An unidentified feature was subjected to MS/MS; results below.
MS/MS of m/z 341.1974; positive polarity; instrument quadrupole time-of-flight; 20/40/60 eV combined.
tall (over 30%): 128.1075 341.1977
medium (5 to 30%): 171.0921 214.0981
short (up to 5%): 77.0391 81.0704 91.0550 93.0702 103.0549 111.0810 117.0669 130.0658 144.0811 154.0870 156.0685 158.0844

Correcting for [M+H]+, the parent compound comes out at 341.1974 - 1.0073 = 340.1901 Da.
My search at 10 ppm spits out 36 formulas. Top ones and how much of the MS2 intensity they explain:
C10H26FN8O2P +0.3 ppm, 93%
C19H24N4O2 +0.6 ppm, 98%
C9H22F2N10O2 +1.8 ppm, 92%
Formula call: C19H24N4O2 | +0.6 ppm | RDBE 10
Which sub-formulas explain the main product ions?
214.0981 C12H12N3O+, loss of C7H13NO
171.0921 C11H11N2+, loss of C8H14N2O2
154.0870 C8H12NO2+, loss of C11H13N3
128.1075 C7H14NO+, loss of C12H11N3O
Result: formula C19H24N4O2, SMILES O=C(NCCc1ccc(-n2cccn2)cc1)N1CCC2(CCOC2)C1
Why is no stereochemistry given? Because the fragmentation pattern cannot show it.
